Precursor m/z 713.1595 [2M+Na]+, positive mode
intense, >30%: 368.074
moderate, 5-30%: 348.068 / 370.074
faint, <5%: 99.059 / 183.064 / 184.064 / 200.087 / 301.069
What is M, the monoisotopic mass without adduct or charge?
345.0846
Deduce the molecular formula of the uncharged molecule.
C15H17F2NO4S
What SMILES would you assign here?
O=C(NC1CC1c1ccc(OC(F)F)cc1)C1CCS(=O)(=O)C1
Assigned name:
N-[(1R,2S)-2-[4-(difluoromethoxy)phenyl]cyclopropyl]-1,1-dioxo-1lambda6-thiolane-3-carboxamide
Which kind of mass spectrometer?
Bruker timsTOF Pro 2
CE:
60 eV
Collision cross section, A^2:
240.9
